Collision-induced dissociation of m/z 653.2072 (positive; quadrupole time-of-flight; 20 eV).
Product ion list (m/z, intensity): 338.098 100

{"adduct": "[2M+Na]+", "neutral_mass": "315.1082", "formula": "C15H16F3NO3"}
